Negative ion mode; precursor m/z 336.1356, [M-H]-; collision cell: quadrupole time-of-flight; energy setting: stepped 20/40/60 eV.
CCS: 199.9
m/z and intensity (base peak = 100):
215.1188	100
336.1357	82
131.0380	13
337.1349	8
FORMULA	C19H19N3O3
RDBE	12
SMILES	O=C1Nc2ccccc2C1C1CCN(C(=O)c2cccnc2O)CC1
NAME	3-[1-(2-hydroxypyridine-3-carbonyl)piperidin-4-yl]-2,3-dihydro-1H-indol-2-one
